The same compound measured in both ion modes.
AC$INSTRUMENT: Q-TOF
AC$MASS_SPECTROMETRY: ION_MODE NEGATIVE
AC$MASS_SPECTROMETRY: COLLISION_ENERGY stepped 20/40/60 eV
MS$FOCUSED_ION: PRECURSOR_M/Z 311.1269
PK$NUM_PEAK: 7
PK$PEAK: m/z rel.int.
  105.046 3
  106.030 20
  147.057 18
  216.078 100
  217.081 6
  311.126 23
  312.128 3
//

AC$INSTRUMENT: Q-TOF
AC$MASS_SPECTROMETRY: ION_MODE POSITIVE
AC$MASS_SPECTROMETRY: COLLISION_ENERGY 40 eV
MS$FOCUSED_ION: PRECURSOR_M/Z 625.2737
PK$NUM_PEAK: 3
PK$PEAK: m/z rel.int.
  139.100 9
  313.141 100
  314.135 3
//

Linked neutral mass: 312.1342 from 311.1269 as [M-H]-; 312.1332 from 625.2737 as [2M+H]+
Q: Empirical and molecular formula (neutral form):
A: C15H16N6O2
Q: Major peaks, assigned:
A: from the [2M+H]+ precursor, 313.141 C15H17N6O2+
Q: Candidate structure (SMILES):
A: Cc1ccc(-c2cc(C(=O)N3CCn4c(C)nnc4C3)[nH]n2)o1
